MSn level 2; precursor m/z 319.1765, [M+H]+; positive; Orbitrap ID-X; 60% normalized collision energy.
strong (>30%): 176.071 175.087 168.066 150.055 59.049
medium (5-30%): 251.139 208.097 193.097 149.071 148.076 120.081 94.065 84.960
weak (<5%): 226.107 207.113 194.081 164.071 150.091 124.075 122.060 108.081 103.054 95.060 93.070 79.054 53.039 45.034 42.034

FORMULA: C16H22N4O3
FRAGMENTS: 208.097 C11H14NO3+; 176.071 C10H10NO2+; 175.087 C10H11N2O+; 150.055 C8H8NO2+; 149.071 C8H9N2O+; 148.076 C9H10NO+; 94.065 C6H8N+; 59.049 C3H7O+
SMILES: COCCn1c(C)cc(C)c(C(=O)NCCn2cccn2)c1=O
